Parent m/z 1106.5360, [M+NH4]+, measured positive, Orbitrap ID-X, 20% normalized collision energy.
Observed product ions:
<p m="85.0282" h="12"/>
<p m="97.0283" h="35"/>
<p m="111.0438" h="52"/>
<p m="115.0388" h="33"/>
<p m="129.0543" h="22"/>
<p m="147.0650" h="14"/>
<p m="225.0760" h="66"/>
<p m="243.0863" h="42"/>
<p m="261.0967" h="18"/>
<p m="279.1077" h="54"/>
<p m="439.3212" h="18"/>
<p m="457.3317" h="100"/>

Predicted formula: C52H80O24
Note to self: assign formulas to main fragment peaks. 279.1077 C11H19O8+; 243.0863 C11H15O6+; 97.0283 C5H5O2+
Natural-product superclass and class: Terpenoids / Triterpenoids
What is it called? 3-GluA-28-Xyl(1-4)Rha(1-2)Ara Medicagenic acid (NMR)
Give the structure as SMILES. CC1OC(OC2C(OC(=O)C34CCC(C)(C)CC3C3=CCC5C6(C)CC(O)C(OC7OC(C(=O)O)C(O)C(O)C7O)C(C)(C(=O)O)C6CCC5(C)C3(C)CC4)OCC(O)C2O)C(O)C(O)C1OC1OCC(O)C(O)C1O
What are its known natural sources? Medicago truncatula, Medicago sativa and others
